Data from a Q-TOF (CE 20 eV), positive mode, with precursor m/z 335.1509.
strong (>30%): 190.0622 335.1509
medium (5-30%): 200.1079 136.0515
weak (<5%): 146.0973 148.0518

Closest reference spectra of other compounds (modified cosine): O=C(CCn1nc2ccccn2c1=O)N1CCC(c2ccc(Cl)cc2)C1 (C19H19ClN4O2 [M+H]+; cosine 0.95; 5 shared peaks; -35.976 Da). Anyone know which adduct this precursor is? [M+H]+. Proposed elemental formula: C19H18N4O2. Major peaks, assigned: 200.1079 C13H14NO+, 190.0622 C9H8N3O2+, 136.0515 C6H6N3O+. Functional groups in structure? amide; benzene ring; pyridine. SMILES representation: O=C(CCn1nc2ccccn2c1=O)N1CC=C(c2ccccc2)C1.
